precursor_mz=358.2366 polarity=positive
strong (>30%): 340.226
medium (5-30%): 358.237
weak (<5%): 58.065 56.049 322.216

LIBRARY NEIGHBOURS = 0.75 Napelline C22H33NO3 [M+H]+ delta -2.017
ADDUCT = [M+H]+
FORMULA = C22H31NO3
RDBE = 8
CLASS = Lipids and lipid-like molecules / Prenol lipids
NP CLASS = Terpenoids > Diterpenoids > Kaurane and Phyllocladane diterpenoids
GROUPS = ketone, alcohol, tertiary amine, piperidine
NAME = Songorine
SMILES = C=C1C2CC3(C1O)C1CC4C5(C)CCC(O)C4(C1N(CC)C5)C3CC2=O
MAIN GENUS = Aconitum
INSTRUMENT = Orbitrap ID-X
COLLISION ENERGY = NCE 45
